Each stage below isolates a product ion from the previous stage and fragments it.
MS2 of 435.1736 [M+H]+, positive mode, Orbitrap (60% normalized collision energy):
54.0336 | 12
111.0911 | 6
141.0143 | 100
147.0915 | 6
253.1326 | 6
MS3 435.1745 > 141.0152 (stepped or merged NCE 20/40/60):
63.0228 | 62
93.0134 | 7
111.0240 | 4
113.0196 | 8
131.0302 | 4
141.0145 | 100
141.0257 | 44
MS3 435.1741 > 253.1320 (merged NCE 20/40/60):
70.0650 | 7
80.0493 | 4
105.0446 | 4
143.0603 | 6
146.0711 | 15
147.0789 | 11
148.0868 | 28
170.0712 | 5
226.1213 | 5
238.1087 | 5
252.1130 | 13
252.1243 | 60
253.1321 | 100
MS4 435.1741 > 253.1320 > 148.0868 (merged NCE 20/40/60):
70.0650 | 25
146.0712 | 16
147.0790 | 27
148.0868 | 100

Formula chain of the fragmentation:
C23H21F2N6O+ -(C16H18N6)-> C7H3F2O+
Which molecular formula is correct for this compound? C23H20F2N6O. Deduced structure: Cc1nn(-c2ccc(Nc3ccc(NC(=O)c4c(F)cccc4F)cc3)nn2)c(C)c1C.
